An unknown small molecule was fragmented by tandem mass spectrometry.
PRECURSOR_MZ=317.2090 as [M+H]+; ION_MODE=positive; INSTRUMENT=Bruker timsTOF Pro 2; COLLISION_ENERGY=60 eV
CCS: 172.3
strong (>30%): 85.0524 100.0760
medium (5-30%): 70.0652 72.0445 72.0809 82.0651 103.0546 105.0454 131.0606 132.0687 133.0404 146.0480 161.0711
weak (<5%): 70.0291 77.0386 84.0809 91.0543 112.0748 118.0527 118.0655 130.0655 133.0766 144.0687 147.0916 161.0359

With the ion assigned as [M+H]+, the free molecule has mass 317.2090 - 1.0073 = 316.2017.
10 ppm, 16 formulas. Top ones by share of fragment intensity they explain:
C16H24N6O +1.8 ppm, 99%
C13H25FN6O2 -1.8 ppm, 81%
C14H29N4O2P -3.4 ppm, 81%
C15H29ClN4O -4.0 ppm, 75%
C16H24N6O was retained as the molecular formula: +1.8 ppm, RDBE 8, best fragment agreement.
Explaining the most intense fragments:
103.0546 C8H7+, loss of C8H18N6O
100.0760 C5H10NO+, loss of C11H15N5; methylene-morpholinium
85.0524 C2H5N4+, loss of C14H20N2O
82.0651 C5H8N+, loss of C11H17N5O
72.0809 C4H10N+, loss of C12H15N5O
72.0445 C3H6NO+, loss of C13H19N5
70.0652 C4H8N+, loss of C12H17N5O
Fragmentation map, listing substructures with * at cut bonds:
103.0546 *c1c(C)cccc1C
100.0760 *C1CN(C)CCO1
85.0524 *Cc1nnnn1*
72.0809 *CCN(C)C*
Output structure O1CCN(C)CC1CNCc1nnnn1-c1c(C)cccc1C, formula C16H24N6O.
